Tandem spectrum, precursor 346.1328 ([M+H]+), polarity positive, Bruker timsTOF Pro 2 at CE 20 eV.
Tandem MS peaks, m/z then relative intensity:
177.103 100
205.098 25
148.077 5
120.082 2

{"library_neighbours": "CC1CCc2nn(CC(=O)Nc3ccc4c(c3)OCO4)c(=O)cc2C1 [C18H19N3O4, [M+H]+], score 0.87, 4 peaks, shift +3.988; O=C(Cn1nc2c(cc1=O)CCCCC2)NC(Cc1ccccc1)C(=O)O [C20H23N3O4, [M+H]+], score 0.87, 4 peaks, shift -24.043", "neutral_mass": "345.1244", "formula": "C18H20ClN3O2", "name": "N-(2-chloro-4-methylphenyl)-2-{[5-(propan-2-yl)pyridin-2-yl]formamido}acetamide", "smiles": "Cc1ccc(NC(=O)CNC(=O)c2ccc(C(C)C)cn2)c(Cl)c1"}
